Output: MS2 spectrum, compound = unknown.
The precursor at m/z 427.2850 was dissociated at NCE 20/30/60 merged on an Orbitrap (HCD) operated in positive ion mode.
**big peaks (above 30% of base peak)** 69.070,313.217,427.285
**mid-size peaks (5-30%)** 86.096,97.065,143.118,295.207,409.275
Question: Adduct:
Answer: [M+H]+
Question: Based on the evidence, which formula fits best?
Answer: C27H38O4
Question: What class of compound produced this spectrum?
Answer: Prenol lipids
Question: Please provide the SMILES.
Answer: CC1CCC2(OC1)OC1CC3C4CCC5=CC(=O)CCC5(C)C4CC(=O)C3(C)C1C2C
Question: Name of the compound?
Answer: (25R)-Spirost-4-ene-3,12-dione
Question: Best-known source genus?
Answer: Tribulus
